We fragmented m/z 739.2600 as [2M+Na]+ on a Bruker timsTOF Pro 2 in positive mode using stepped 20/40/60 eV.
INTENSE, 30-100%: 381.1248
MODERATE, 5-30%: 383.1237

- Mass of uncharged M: 358.1351
- What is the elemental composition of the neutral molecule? C19H22N2O3S
